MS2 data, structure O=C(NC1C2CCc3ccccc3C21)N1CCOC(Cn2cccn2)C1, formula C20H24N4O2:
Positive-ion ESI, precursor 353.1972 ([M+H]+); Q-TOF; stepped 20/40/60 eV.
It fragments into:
194.0928;100% 143.0858;23% 168.1134;16% 353.1975;13% 128.0621;11%
107.0605;9% 211.1191;6% 70.0289;6% 81.0451;5% 125.0711;5%
223.1192;4% 127.0542;2% 100.0759;2%
CCS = 187.2
